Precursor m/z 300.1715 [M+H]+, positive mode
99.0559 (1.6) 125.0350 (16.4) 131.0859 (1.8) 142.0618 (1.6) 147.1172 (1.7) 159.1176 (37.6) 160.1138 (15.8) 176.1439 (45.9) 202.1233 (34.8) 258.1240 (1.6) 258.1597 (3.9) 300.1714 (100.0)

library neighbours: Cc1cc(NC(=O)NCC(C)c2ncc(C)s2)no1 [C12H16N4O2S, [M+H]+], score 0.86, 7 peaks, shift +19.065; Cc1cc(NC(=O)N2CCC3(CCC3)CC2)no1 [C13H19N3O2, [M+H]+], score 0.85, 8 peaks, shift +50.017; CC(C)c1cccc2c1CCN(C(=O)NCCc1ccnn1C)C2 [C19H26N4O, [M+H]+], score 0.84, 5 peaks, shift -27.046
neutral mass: 299.1634
candidate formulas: C17H21N3O2 (+2.8 ppm), C14H25ClF3N (+4.9 ppm), C10H18FN9O (+8.0 ppm); 21 CHNOPSFCl formulas within 10 ppm
formula: C17H21N3O2
precursor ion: C17H22N3O2+
smiles: C1CN(C(=O)Nc2cc(C)on2)Cc2cccc(C(C)C)c21
instrument: Bruker timsTOF Pro 2
collision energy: 20 eV
ccs: 176.8
